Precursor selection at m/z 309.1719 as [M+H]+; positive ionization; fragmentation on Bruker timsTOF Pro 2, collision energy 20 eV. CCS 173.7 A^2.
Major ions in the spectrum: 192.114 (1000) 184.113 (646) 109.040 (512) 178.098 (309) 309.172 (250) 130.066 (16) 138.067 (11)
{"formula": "C18H20N4O", "fragments": "192.114 C10H14N3O+, 184.113 C13H14N+, 109.040 C5H5N2O+", "smiles": "Cn1nccc1C(=O)N1CCCCC1c1cc2ccccc2[nH]1"}
